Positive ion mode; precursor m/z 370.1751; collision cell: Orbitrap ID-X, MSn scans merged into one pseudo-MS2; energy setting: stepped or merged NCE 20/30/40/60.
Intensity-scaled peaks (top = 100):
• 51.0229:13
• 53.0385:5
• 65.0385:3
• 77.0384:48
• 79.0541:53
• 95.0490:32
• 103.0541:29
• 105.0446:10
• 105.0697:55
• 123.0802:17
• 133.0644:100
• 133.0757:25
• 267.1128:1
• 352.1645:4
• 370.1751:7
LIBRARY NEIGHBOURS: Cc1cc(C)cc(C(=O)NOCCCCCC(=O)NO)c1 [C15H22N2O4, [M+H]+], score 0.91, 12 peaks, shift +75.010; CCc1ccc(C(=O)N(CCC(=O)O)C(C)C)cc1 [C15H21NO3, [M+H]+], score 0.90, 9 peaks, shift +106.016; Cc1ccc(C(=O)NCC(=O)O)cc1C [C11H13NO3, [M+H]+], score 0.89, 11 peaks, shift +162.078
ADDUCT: [M+H]+
CANDIDATE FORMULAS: C13H25F6N3S (+1.3 ppm), C13H20FN9O3 (+1.4 ppm), C20H26ClF2NO (+2.0 ppm), C20H23N3O4 (-2.8 ppm), C18H22F3N3O2 (+3.8 ppm); 33 CHNOPSFCl formulas within 5 ppm
FORMULA: C20H23N3O4
PRECURSOR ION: C20H24N3O4+
RDBE: 11
GROUPS: amide; benzene ring; pyridine; morpholine
SMILES: Cc1ccc(C(=O)Nc2cc(C(=O)N3CCOCC3)cn(C)c2=O)cc1C
